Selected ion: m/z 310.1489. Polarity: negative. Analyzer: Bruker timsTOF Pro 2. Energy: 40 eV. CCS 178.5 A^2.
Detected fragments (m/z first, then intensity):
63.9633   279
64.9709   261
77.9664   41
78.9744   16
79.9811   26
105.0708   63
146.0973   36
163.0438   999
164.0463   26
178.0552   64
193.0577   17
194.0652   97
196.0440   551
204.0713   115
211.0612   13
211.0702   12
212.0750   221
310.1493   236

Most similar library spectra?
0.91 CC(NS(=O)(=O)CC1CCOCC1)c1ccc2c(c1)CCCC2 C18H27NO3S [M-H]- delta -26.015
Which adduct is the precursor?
[M-H]-
Formulas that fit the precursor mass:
C16H25NO3S (+2.1 ppm), C14H27F2NS2 (+2.8 ppm), C15H28Cl2FN (-6.8 ppm); 24 CHNOPSFCl formulas within 10 ppm
From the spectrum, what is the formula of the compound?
C16H25NO3S
Annotate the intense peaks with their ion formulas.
212.0750 C10H14NO2S-, 204.0713 C8H14NO3S-, 196.0440 C9H10NO2S-, 194.0652 C10H12NOS-, 178.0552 C6H12NO3S-, 163.0438 C6H11O3S-, 64.9709 HO2S-, 63.9633 O2S-
Note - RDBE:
5
Identify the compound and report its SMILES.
Cc1cc(C)cc(C(C)NS(=O)(=O)CC2CCOCC2)c1
